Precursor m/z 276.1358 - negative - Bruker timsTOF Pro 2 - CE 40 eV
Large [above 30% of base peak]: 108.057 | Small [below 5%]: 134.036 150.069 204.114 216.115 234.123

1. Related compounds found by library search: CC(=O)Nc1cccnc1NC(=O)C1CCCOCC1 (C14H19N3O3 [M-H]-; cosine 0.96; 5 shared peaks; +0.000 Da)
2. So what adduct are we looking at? [M-H]-
3. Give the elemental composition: C14H19N3O3
4. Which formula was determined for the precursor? C14H18N3O3-
5. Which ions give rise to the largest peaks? 216.115 C12H14N3O-, 108.057 C5H6N3-
6. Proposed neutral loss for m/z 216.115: C2H4O2
7. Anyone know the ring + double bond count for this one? 7
8. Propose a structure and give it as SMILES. c1(NC(=O)C2CCCOC2C)ncccc1NC(C)=O
